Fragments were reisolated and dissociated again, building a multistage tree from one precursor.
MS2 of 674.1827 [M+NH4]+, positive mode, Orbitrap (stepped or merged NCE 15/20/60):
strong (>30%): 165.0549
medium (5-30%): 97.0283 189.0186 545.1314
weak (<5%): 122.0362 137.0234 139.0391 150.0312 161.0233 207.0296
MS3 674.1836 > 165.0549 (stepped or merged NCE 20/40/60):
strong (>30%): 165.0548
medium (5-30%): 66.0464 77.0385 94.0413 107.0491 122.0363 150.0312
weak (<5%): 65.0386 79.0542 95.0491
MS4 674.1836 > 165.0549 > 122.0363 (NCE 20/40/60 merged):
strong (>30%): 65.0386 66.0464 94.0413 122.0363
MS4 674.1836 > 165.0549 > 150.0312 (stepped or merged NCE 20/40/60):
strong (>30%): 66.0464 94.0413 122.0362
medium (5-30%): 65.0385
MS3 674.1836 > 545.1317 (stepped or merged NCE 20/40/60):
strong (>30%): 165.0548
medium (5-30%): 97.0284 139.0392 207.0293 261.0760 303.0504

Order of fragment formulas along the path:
C30H32N3O15+ -(C21H23N3O12)-> C9H9O3+ -(C2H3O)-> C7H6O2+
C30H32N3O15+ -(C21H23N3O12)-> C9H9O3+ -(CH3)-> C8H6O3+
- What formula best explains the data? C30H28N2O15
- What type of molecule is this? Pyrimidine nucleosides
- Structure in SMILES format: C=C(Oc1cc(C(=O)OCC2OC(n3ccc(=O)[nH]c3=O)C(OC(C)=O)C2OC(=O)c2c(C)cc(O)cc2OC)ccc1O)C(=O)O
